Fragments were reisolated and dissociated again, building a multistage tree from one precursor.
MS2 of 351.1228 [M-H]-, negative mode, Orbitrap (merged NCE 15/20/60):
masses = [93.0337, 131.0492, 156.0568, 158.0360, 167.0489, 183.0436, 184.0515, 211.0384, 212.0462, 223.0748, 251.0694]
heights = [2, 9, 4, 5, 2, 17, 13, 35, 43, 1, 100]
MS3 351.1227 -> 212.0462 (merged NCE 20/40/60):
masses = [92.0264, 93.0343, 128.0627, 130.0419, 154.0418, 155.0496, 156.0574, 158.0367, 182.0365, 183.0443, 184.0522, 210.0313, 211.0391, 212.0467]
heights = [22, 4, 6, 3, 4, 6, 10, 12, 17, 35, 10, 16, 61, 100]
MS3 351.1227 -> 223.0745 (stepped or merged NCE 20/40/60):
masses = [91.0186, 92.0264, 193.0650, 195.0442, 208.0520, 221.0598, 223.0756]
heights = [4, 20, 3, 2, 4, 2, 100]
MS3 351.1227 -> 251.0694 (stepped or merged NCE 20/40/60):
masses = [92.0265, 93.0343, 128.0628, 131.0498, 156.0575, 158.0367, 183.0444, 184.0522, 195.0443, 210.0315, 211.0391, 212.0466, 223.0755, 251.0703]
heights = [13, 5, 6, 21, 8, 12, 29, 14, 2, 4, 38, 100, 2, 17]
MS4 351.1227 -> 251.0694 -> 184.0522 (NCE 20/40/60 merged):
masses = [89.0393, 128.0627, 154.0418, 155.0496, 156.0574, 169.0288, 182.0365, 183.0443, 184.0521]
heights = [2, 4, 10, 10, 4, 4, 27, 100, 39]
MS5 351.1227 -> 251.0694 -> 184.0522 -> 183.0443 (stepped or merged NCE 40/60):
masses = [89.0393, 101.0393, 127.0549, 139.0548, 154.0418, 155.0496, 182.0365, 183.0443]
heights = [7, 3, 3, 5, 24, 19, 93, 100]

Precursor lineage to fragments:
C21H19O5- -(C8H11O2)-> C13H8O3-
C21H19O5- -(C5H8O2)-> C16H11O3- -(C4H3O)-> C12H8O2- -(H)-> C12H7O2-
1. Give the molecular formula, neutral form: C21H20O5
2. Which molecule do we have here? 5-(4-(4-(Prop-2-yn-1-yloxy)benzoyl)phenoxy)pentanoic acid
3. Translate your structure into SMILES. C#CCOc1ccc(C(=O)c2ccc(OCCCCC(=O)O)cc2)cc1
